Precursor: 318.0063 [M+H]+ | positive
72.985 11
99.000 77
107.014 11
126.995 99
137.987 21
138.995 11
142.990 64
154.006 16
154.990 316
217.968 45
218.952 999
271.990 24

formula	C9H8ClN5O4S
fragments	218.952 C7H4ClO4S+, 217.968 C7H5ClNO3S+, 154.990 C7H4ClO2+, 126.995 C6H4ClO+
groups	carboxylic acid, sulfonamide, benzene ring, aryl chloride
smiles	Cn1nnc(NS(=O)(=O)c2ccc(C(=O)O)c(Cl)c2)n1
instrument	Bruker timsTOF Pro 2
collision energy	40 eV
ccs	170.0
